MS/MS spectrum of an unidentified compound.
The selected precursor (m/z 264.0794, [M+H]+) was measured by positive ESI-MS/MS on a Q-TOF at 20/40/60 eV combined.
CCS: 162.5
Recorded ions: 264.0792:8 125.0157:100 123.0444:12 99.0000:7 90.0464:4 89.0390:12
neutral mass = 263.0713
precursor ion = C14H15ClNO2+
fragments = 125.0157 C7H6Cl+; 123.0444 C7H7O2+; 89.0390 C7H5+
diagnostic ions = 125.0157 = chlorobenzyl
formula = C14H14ClNO2
rdbe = 8
groups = amide; benzene ring; furan; aryl chloride
smiles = Cc1cc(C)c(C(=O)NCc2ccc(Cl)cc2)o1
